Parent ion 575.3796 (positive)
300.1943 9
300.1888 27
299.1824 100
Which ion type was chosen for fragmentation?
[2M+Na]+
Proposed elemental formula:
C15H24N4O
Best-matching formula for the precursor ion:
C30H48N8NaO2+
Top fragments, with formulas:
299.1824 C15H24N4NaO+
Instrument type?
Bruker timsTOF Pro 2
Which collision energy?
40 eV
CCS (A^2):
237.5
